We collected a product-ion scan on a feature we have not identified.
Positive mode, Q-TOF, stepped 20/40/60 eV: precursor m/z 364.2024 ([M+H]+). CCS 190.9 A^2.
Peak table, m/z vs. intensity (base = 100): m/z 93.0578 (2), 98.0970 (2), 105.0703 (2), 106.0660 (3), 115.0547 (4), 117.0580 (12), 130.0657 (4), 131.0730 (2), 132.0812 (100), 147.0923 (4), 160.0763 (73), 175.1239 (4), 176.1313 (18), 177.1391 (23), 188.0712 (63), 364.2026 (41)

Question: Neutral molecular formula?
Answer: C22H25N3O2
Question: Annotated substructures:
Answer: amide, lactam, benzene ring, pyridine
Question: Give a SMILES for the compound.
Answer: O=C1CCc2ccccc2N1CC(=O)N1CCCCCC1c1ccncc1
